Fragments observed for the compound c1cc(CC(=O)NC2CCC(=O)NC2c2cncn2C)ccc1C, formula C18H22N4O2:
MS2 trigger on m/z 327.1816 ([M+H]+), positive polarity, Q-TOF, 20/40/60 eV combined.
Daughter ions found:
mass_to_charge=83.061 | height=15 | assignment=C4H7N2+
mass_to_charge=95.061 | height=5 | assignment=C5H7N2+
mass_to_charge=105.071 | height=21 | assignment=C8H9+
mass_to_charge=109.077 | height=4 | assignment=C6H9N2+
mass_to_charge=113.072 | height=5 | assignment=C5H9N2O+
mass_to_charge=124.088 | height=2 | assignment=C6H10N3+
mass_to_charge=133.077 | height=2 | assignment=C8H9N2+
mass_to_charge=136.088 | height=5 | assignment=C7H10N3+
mass_to_charge=137.072 | height=2 | assignment=C7H9N2O+
mass_to_charge=150.103 | height=9 | assignment=C8H12N3+
mass_to_charge=177.114 | height=2 | assignment=C9H13N4+
mass_to_charge=178.098 | height=33 | assignment=C9H12N3O+
mass_to_charge=195.125 | height=23 | assignment=C9H15N4O+
mass_to_charge=245.130 | height=2 | assignment=C14H17N2O2+
mass_to_charge=327.182 | height=100 | assignment=C18H23N4O2+
CCS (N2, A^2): 176.2
